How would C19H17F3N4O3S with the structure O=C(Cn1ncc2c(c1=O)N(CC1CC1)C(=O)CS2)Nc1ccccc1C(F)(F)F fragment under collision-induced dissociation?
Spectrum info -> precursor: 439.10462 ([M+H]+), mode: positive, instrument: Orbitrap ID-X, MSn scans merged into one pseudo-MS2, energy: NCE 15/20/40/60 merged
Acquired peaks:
55.05420  23 C4H7+
70.98228  4 C2HNS+
84.99793  6 C3H3NS+
112.00883  7 C4H4N2S+
125.98808  3 C4H2N2OS+
126.99589  5 C4H3N2OS+
140.00376  9 C5H4N2OS+
143.99865  4
152.05269  2
167.99873  32 C6H4N2O2S+
180.04769  3
184.01743  2 C6H6N3O2S+
196.01738  62 C7H6N3O2S+
214.02801  18
224.01241  28 C8H6N3O3S+
238.06435  3 C10H12N3O2S+
250.06438  64 C11H12N3O2S+
268.07489  4
278.05943  100 C12H12N3O3S+
